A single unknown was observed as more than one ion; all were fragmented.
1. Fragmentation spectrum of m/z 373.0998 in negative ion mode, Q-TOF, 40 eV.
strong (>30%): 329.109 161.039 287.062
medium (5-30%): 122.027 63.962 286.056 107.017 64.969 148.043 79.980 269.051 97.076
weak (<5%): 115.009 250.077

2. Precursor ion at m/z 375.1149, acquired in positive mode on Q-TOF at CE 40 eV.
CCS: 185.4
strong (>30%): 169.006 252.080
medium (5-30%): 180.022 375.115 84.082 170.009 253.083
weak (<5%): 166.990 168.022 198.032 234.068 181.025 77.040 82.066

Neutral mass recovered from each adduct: 374.1071 from 373.0998 as [M-H]-, 374.1076 from 375.1149 as [M+H]+.
Formula	C16H23ClN2O4S
Fragments	from the [M+H]+ precursor, 252.080 C13H15ClNO2+, 180.022 C9H7ClNO+, 169.006 C8H6ClO2+, 166.990 C8H4ClO2+, 84.082 C5H10N+
Smiles	C1CC(NS(=O)(=O)CCC)CCN1Cc1c(Cl)cccc1C(=O)O
